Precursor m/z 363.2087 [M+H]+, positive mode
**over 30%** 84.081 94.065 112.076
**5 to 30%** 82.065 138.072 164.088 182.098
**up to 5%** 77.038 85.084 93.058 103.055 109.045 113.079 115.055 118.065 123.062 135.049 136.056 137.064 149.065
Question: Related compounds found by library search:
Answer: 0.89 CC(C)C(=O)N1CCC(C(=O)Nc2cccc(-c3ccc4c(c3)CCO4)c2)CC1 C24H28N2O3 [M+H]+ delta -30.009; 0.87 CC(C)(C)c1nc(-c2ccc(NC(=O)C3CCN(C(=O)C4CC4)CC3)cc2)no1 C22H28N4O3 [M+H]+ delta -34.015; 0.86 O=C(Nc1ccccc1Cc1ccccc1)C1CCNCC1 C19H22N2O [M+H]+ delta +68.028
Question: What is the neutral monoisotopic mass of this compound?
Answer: 362.2006
Question: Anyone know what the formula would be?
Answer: C20H27FN2O3
Question: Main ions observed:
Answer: 182.098 C10H13FNO+; 112.076 C6H10NO+; 94.065 C6H8N+; 84.081 C5H10N+; 82.065 C5H8N+
Question: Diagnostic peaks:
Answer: 109.045 = fluorobenzyl; 84.081 = tetrahydropyridinium (piperidine type); 77.038 = phenyl
Question: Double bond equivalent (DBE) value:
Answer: 8
Question: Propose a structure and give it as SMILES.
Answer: CC(C)C(=O)N1CCC(C(=O)N2CCOC(c3cccc(F)c3)C2)CC1
Question: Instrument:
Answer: Bruker timsTOF Pro 2
Question: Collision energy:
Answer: 60 eV
Question: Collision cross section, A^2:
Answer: 191.9
